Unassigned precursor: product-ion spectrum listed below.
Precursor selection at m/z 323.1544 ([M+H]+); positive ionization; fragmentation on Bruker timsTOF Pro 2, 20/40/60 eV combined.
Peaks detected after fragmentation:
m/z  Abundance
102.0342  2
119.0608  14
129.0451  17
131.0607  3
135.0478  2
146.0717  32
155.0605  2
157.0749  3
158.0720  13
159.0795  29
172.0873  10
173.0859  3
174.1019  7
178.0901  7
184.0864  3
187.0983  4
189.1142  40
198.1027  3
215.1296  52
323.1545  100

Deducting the [M+H]+ adduct from the precursor gives 323.1544 - 1.0073 = 322.1471 Da.
Taking C15H22N4O2S from the 39 candidates at 10 ppm (+2.4 ppm error, RDBE 7).
Top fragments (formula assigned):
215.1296 C12H15N4+, loss of C3H8O2S
189.1142 C10H13N4+, loss of C5H10O2S
158.0720 C9H8N3+, loss of C6H15NO2S
146.0717 C8H8N3+, loss of C7H15NO2S
129.0451 C8H5N2+, loss of C7H18N2O2S
Product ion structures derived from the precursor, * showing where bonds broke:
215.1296 *C(C)N(C)Cc1nc(N)c2ccccc2n1
189.1142 *N(C)Cc1nc(N)c2ccccc2n1
158.0720 *Cc1nc(N)c2ccccc2n1
146.0717 *c1nc(N)c2ccccc2n1
ID: CCS(=O)(=O)CC(C)N(C)Cc1nc(N)c2ccccc2n1  FORMULA: C15H22N4O2S
